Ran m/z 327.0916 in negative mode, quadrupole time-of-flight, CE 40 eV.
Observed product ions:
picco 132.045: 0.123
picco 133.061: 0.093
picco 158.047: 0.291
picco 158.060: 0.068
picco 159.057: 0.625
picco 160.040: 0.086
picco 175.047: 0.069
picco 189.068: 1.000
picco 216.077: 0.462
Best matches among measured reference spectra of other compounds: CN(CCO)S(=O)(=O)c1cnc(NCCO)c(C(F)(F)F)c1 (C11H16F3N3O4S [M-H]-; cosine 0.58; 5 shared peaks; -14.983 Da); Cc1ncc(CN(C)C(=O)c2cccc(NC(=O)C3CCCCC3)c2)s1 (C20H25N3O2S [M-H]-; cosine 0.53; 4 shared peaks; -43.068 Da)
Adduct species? [M-H]-
MolecularFormula: C15H18ClFN2O3
Which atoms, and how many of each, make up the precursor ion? C15H17ClFN2O3-
Product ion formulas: 160.040 C9H6NO2-, 159.057 C6H8FN2O2-, 132.045 C8H6NO-
Substructure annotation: amide, benzene ring, pyrrolidine, aryl chloride
Output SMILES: CCOc1c(Cl)cccc1CC(=O)N1CC(F)CC1C(N)=O
Which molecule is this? (2S,4R)-1-[2-(3-chloro-2-ethoxyphenyl)acetyl]-4-fluoropyrrolidine-2-carboxamide
